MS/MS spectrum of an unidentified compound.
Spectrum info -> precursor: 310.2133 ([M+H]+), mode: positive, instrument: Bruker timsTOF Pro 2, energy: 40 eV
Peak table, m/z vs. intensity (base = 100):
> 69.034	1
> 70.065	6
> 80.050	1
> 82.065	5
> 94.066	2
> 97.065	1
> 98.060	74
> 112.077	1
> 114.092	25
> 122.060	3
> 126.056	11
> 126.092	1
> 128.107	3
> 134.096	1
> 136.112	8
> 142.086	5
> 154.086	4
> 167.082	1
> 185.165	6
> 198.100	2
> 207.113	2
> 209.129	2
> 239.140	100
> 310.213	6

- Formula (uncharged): C16H27N3O3
- 2D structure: COC1CC(CN2CCCC2)N(C(=O)CN2CCCC2=O)C1
